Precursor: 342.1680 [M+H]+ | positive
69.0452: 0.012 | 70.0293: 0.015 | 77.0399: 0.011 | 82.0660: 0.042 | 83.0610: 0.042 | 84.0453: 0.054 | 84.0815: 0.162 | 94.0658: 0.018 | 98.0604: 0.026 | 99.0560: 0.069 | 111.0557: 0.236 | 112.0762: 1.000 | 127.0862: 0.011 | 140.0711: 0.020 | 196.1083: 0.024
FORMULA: C16H19N7O2
RDBE: 11
SMILES: Cc1nnc(C2CN(Cc3nnnn3-c3ccccc3)CC(C)O2)o1
INSTRUMENT: Bruker timsTOF Pro 2
COLLISION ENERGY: 60 eV
CCS: 179.0
